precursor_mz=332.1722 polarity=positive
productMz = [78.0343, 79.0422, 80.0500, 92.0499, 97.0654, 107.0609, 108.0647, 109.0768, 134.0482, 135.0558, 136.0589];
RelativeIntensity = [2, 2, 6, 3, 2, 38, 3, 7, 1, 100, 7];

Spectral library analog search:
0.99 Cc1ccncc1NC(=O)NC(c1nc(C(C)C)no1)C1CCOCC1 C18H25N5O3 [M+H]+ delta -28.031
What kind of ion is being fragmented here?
[M+H]+
Possible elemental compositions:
C8H23ClFN9O2 (+0.6 ppm), C16H21N5O3 (+1.5 ppm), C14H23F2N5S (+2.1 ppm), C13H25N5O3S (-8.7 ppm); 35 CHNOPSFCl formulas within 10 ppm
Based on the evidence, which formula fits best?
C16H21N5O3
Present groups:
urea; pyridine
SMILES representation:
N(C(=O)Nc1cnccc1C)C(c1nc(C)no1)C1CCOCC1
Instrument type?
Bruker timsTOF Pro 2
CE:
60 eV
Collision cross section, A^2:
186.7
